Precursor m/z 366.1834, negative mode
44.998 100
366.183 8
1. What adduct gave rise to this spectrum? [M+HCOO]-
2. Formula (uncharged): C17H24FN3O2
3. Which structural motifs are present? tertiary amine, urea, benzene ring, morpholine, aryl fluoride
4. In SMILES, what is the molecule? O=C(NCc1ccc(F)cc1)NCC1(N2CCOCC2)CCC1
5. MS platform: Orbitrap ID-X
6. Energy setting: NCE 15
